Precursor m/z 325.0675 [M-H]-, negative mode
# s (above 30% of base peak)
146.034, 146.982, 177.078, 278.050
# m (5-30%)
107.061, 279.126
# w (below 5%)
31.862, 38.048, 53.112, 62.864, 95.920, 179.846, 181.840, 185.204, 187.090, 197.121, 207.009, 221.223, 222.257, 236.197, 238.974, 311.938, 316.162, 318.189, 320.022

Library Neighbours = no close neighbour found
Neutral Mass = 326.0746
Formula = C14H13ClF2N4O
Precursor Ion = C14H12ClF2N4O-
Groups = amide, benzene ring, piperidine, aryl fluoride, aryl chloride
Smiles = O=C(c1ccc(F)c(Cl)c1F)N1CCCCC1c1nc[nH]n1
Name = 1-(3-chloro-2,4-difluorobenzoyl)-2-(1H-1,2,4-triazol-3-yl)piperidine
Instrument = Bruker timsTOF Pro 2
Collision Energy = 40 eV
Ccs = 241.0
